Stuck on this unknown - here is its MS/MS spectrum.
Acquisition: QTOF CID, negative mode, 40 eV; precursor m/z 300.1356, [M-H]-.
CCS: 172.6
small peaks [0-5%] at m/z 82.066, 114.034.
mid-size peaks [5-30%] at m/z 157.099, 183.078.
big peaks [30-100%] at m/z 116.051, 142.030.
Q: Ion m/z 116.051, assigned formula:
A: C8H6N-
Q: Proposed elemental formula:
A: C16H19N3O3
Q: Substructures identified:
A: amide, methoxy, nitrile, benzene ring, pyrrolidine
Q: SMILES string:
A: COCC1(C(N)=O)CCCN1C(=O)Cc1ccc(C#N)cc1
